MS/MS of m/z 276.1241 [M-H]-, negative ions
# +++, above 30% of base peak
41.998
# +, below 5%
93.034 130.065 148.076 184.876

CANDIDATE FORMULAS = C15H19NO4 (-0.1 ppm), C8H19N7O2S (-2.6 ppm), C10H20ClN5O2 (+3.0 ppm), C10H19F4NO3 (+4.6 ppm), C16H15N5 (-4.9 ppm); 10 CHNOPSFCl formulas within 5 ppm
FORMULA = C15H19NO4
FRAGMENTS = 41.998 CNO-
INSTRUMENT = Orbitrap ID-X
COLLISION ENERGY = 60% (normalized)
